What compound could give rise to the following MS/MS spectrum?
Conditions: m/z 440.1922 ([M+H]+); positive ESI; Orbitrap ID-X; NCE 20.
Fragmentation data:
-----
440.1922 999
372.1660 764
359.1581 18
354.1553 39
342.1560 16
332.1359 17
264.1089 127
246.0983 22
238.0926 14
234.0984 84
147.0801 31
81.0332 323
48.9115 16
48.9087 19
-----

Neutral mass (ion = [M+H]+): 440.1922 - 1.0073 = 439.1849 Da.
Searched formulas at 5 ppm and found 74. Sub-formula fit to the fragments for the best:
C22H33NO4S2 -0.4 ppm, 98%
C16H26N9O4P +0.9 ppm, 98%
C20H27F2N5O2S -1.0 ppm, 98%
C22H25N5O5 -1.5 ppm, 98%
Rather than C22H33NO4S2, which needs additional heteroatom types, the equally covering C22H25N5O5 is selected (-1.5 ppm, RDBE 13).
Main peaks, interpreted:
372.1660 C18H22N5O4+, loss of C4H4O
354.1553 C18H20N5O3+, loss of C4H6O2
264.1089 C11H14N5O3+, loss of C11H12O2
234.0984 C10H12N5O2+, loss of C12H14O3
81.0332 C5H5O+, loss of C17H21N5O4
Substructure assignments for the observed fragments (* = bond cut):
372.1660 *CNc1nc2c(c(=O)n(C)c(=O)n2C)n1CC(O)COc1ccccc1C
354.1553 *CNc1nc2c(c(=O)n(C)c(=O)n2C)n1CC(*)COc1ccccc1C
264.1089 *CNc1nc2c(c(=O)n(C)c(=O)n2C)n1CC(O)C*
81.0332 *Cc1ccco1
Structure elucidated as Cc1ccccc1OCC(O)Cn1c(NCc2ccco2)nc2c1c(=O)n(C)c(=O)n2C; its formula is C22H25N5O5.
